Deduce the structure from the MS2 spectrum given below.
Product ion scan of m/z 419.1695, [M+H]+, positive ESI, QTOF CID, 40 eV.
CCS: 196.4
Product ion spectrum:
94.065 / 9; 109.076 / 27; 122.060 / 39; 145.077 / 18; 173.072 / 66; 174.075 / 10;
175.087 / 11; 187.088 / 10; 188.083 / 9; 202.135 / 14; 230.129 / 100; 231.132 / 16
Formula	C21H21F3N4O2
Smiles	CCN(CC(=O)Nc1ccccc1C(F)(F)F)Cc1cc(=O)n2cc(C)ccc2n1
